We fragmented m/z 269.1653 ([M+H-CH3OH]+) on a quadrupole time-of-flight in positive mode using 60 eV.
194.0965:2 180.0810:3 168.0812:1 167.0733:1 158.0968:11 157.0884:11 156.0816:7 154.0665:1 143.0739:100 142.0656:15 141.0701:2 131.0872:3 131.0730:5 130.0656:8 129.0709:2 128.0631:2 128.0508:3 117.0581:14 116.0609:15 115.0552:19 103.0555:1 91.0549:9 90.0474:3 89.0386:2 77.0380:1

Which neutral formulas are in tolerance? C9H26FN6O2P (+1.2 ppm), C18H24N2O2 (+1.5 ppm), C13H24F4N2O (+5.9 ppm), C16H23F3N2 (+9.7 ppm); 17 CHNOPSFCl formulas within 10 ppm. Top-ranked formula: C18H24N2O2. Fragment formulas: 143.0739 C10H9N+; 142.0656 C10H8N+; 115.0552 C9H7+. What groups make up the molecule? amide, methoxy, benzene ring, indole. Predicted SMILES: C(=O)(CC1(OC)CCC1)NCCc1c[nH]c2c(C)cccc12. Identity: 2-(1-methoxycyclobutyl)-N-[2-(7-methyl-1H-indol-3-yl)ethyl]acetamide.
